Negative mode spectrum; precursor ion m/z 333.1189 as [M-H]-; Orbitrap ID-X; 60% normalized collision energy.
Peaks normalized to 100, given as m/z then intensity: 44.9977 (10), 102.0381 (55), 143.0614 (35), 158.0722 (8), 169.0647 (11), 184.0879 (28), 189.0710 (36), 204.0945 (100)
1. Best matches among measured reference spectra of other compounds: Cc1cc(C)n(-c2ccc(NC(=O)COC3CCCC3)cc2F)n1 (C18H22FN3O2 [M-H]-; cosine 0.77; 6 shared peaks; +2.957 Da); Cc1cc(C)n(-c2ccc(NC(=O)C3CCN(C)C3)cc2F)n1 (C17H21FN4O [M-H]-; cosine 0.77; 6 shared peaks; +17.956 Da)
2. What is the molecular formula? C16H19FN4OS
3. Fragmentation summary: 204.0945 C11H11FN3-, 184.0879 C11H10N3-, 102.0381 C4H8NS-
4. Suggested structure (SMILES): Cc1cc(C)n(-c2ccc(NC(=O)N3CCSCC3)cc2F)n1
